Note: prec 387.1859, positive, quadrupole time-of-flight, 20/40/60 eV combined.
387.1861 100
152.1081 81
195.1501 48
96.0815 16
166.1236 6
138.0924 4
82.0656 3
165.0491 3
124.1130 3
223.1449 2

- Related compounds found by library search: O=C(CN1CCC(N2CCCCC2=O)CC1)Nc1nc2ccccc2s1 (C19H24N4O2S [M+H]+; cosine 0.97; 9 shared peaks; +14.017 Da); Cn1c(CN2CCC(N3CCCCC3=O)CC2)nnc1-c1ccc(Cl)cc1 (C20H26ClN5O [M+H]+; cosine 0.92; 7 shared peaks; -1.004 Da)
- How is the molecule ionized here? [M+H]+
- Top-ranked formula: C20H26N4O2S
- Which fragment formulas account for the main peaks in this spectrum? 195.1501 C11H19N2O+, 166.1236 C10H16NO+, 165.0491 C8H9N2S+, 152.1081 C9H14NO+, 138.0924 C8H12NO+, 96.0815 C6H10N+, 82.0656 C5H8N+
- Which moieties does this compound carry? amide, lactam, tertiary amine, benzene ring, piperidine, thiazole
- State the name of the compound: N-(6-methyl-1,3-benzothiazol-2-yl)-2-{2-oxo-[1,4'-bipiperidin]-1'-yl}acetamide
- SMILES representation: Cc1ccc2nc(NC(=O)CN3CCC(N4CCCCC4=O)CC3)sc2c1
